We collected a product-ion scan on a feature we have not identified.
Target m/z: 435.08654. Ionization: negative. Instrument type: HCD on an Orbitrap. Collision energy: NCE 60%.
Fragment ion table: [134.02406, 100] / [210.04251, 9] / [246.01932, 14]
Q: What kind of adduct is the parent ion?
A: [M-H]-
Q: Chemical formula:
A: C22H17ClN4O4
Q: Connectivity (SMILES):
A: c1cc(OCc2nnc(-c3ccc(OC)cc3)o2)ccc1NC(=O)c1cccnc1Cl
Q: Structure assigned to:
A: 2-CHLORO-N-(4-{[5-(4-METHOXYPHENYL)-1,3,4-OXADIAZOL-2-YL]METHOXY}PHENYL)PYRIDINE-3-CARBOXAMIDE
